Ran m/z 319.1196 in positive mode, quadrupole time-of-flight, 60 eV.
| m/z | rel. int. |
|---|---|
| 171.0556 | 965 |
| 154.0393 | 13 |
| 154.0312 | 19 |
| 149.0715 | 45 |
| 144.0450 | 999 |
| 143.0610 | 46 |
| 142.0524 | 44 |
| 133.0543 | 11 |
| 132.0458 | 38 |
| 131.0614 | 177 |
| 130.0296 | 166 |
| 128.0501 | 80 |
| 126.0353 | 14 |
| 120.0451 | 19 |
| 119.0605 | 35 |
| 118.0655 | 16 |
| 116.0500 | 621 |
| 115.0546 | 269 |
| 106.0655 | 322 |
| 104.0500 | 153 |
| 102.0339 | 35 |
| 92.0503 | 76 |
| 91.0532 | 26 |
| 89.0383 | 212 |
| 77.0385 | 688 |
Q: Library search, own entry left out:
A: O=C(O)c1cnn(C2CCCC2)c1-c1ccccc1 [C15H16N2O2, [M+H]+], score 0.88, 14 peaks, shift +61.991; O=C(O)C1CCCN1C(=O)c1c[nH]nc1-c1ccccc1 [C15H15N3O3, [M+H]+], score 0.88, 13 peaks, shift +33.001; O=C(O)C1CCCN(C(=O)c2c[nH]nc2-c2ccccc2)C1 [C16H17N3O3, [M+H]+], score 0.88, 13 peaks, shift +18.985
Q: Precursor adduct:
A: [M+H]+
Q: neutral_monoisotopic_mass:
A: 318.1117
Q: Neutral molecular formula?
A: C18H14N4O2
Q: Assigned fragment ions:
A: 171.0556 C10H7N2O+; 144.0450 C9H6NO+; 77.0385 C6H5+
Q: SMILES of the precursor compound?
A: c1c(NC(=O)c2c[nH]nc2-c2ccccc2)ccc2c1C(=O)NC2
